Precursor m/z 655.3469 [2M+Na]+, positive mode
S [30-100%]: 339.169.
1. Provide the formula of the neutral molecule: C18H24N2O3
2. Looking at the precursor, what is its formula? C36H48N4NaO6+
3. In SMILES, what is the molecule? c12ccccc1ccc(OC(C)C)c2CNC(=O)NCC(C)O
4. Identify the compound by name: 3-[(2R)-2-hydroxypropyl]-1-{[2-(propan-2-yloxy)naphthalen-1-yl]methyl}urea
5. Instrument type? Bruker timsTOF Pro 2
6. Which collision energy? 40 eV
7. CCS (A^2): 245.3
